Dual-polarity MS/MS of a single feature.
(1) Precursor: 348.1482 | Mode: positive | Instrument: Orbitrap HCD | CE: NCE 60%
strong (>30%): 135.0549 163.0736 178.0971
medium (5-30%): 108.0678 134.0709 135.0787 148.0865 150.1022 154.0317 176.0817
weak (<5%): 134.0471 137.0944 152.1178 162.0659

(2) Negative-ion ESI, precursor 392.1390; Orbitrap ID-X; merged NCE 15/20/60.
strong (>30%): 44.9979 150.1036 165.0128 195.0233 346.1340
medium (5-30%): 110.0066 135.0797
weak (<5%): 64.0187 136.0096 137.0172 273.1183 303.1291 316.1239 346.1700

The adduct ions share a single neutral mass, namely 347.1409 from 348.1482 as [M+H]+, 347.1408 from 392.1390 as [M+HCOO]-.
- What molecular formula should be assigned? C16H21N5O2S
- Identify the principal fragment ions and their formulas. from the [M+H]+ precursor, 178.0971 C9H12N3O+; 163.0736 C8H9N3O+; 135.0787 C7H9N3+; 135.0549 C7H7N2O+; 134.0709 C7H8N3+
- Structure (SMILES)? N(C(=O)NCc1nc2c(s1)COCC2)c1ccc(C)nc1N(C)C
